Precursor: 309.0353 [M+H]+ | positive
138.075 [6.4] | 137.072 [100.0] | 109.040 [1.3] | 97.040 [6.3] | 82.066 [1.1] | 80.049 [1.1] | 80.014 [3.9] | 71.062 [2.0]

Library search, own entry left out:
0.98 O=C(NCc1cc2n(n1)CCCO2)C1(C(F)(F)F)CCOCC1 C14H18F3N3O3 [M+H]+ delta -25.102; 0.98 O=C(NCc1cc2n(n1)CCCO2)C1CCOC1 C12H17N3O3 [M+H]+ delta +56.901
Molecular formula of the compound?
C12H13BrN4O
Name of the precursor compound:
4-bromo-N-({5H,6H,7H-pyrazolo[3,2-b][1,3]oxazin-2-yl}methyl)pyridin-2-amine
Annotation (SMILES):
Brc1ccnc(NCc2cc3n(n2)CCCO3)c1
MS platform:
Bruker timsTOF Pro 2
Which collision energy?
60 eV
Collision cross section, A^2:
159.1
